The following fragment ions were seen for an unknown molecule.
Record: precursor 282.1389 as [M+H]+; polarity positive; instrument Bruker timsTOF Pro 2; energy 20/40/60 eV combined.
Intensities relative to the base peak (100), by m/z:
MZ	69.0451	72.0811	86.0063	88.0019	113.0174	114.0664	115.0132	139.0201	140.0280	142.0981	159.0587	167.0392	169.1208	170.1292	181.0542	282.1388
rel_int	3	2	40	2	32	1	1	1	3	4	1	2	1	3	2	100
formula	C12H19N5OS
groups	amide; aniline nitrogen; imidazole
smiles	CCN(CC)C(=O)CN(C)c1nn2cc(C)nc2s1
